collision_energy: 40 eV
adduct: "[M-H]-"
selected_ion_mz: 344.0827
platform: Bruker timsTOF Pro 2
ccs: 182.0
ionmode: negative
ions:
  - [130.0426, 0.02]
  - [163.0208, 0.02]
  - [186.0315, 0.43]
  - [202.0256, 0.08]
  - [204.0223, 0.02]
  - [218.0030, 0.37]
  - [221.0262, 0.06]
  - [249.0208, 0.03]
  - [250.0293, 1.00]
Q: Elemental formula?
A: C15H15N5O3S
Q: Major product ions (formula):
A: 250.0293 C10H8N3O3S-; 218.0030 C9H4N3O2S-; 202.0256 C9H4N3O3-; 186.0315 C9H4N3O2-
Q: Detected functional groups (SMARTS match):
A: ester, methoxy, thioether, pyridine, pyrazole, pyrimidine
Q: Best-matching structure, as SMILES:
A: COC(=O)c1cc(C)nc2nc(SCCc3cn[nH]c3)[nH]c(=O)c12
